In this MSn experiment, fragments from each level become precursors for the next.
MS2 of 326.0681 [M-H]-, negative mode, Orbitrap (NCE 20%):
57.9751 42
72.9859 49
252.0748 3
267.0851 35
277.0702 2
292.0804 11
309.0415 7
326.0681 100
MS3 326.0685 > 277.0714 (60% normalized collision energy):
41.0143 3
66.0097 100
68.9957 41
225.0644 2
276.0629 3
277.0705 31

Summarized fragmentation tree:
C13H11F3N5S- -(H3NS)-> C13H8F3N4-
{"formula": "C13H12F3N5S", "smiles": "Cc1cccc(-c2cc(C(F)(F)F)nc(NNC(N)=S)n2)c1", "name": "2-Thiosemicarbazido-6-(m-tolyl)-4-(trifluoromethyl)pyrimidine"}
